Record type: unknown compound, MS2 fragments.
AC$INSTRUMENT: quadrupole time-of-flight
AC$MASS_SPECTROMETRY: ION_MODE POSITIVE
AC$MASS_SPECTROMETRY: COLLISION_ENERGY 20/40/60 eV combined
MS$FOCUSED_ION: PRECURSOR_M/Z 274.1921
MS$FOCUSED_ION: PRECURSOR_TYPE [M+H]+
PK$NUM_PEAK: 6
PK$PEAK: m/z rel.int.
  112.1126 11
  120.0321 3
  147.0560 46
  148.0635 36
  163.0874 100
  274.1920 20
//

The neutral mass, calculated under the [M+H]+ assumption, is 274.1921 - 1.0073 = 273.1848 Da.
For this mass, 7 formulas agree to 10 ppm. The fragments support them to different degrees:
C13H24FN3O2 -1.6 ppm, 6%
C16H23N3O +2.6 ppm, 100%
C14H28NO2P -3.4 ppm, 6%
C9H20FN9 +8.2 ppm, 6%
Fragment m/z 163.0874 (C9H11N2O+) is derivable from C16H23N3O only; C9H20FN9 lacks the atoms for it.
Final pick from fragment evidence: C16H23N3O, at +2.6 ppm, RDBE 7.
With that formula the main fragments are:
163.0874 C9H11N2O+, loss of C7H13N
148.0635 C8H8N2O+, loss of C8H16N
147.0560 C8H7N2O+, loss of C8H17N
120.0321 C6H4N2O+, loss of C10H20N
112.1126 C7H14N+, loss of C9H10N2O
Fragment-to-structure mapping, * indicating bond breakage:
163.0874 *C(=O)Nc1ccc(C(C)C)nc1
120.0321 *C(=O)Nc1ccc(*)nc1
112.1126 *N1CC(C2CCC2)C1
Identified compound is 3-cyclobutyl-N-[6-(propan-2-yl)pyridin-3-yl]azetidine-1-carboxamide; C16H23N3O; CC(C)c1ccc(NC(=O)N2CC(C3CCC3)C2)cn1
